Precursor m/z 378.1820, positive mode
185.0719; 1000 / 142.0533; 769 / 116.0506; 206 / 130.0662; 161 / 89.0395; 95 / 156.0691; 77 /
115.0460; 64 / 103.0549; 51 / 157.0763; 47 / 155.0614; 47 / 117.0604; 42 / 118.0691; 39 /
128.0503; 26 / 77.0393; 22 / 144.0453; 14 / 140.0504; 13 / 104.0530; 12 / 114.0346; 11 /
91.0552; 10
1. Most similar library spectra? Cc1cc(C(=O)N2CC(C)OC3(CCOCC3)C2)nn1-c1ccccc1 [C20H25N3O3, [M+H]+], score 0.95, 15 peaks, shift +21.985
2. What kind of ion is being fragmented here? [M+H]+
3. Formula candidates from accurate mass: C22H23N3O3 (+2.1 ppm), C17H29F2N3S2 (-6.3 ppm), C15H28N3O6P (+8.4 ppm), C20H22F3N3O (+8.6 ppm); 73 CHNOPSFCl formulas within 10 ppm
4. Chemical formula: C22H23N3O3
5. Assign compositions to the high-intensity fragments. 185.0719 C11H9N2O+, 142.0533 C9H6N2+, 130.0662 C9H8N+
6. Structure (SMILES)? COC(=O)C(C)(C)c1ccc(NC(=O)c2cc(C)n(-c3ccccc3)n2)cc1
7. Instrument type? Bruker timsTOF Pro 2
8. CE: 60 eV
9. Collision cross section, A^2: 195.7
